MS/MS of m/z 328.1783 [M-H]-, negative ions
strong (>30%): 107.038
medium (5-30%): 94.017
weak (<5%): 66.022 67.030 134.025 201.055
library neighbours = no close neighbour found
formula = C17H23N5O2
precursor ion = C17H22N5O2-
smiles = c1(NC(=O)c2cnc[nH]2)ccc(OCCN2CCN(C)CC2)cc1
instrument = Bruker timsTOF Pro 2
collision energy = 60 eV
ccs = 195.9
